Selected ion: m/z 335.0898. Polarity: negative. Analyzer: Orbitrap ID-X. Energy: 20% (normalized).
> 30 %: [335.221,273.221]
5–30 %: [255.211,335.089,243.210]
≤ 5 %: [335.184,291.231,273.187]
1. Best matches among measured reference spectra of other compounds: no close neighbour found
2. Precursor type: [M+Cl]-
3. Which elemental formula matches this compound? C14H20O7
4. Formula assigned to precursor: C14H20ClO7-
